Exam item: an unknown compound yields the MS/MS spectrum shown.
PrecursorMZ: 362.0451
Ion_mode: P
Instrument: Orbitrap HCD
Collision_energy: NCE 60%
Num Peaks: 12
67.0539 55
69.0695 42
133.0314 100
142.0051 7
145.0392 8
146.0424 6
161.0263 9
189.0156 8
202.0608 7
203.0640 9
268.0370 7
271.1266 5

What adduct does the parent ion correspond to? [M+H]+
Neutral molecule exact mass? 361.0387
Formula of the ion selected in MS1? C14H17ClNO6S+
Peak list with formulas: 268.0370 C12H11ClNO4+, 161.0263 C6H9O3S+, 133.0314 C5H9O2S+, 69.0695 C5H9+, 67.0539 C5H7+
Ion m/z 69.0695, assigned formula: C5H9+
Which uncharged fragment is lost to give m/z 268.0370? C2H6O2S
Formula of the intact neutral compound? C14H16ClNO6S
Ring/double-bond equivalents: 7
Which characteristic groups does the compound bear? carboxylic acid; amide; benzene ring; aryl chloride
Any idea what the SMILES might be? O=C(O)COc1ccc(NC(=O)CC2CCS(=O)(=O)C2)cc1Cl
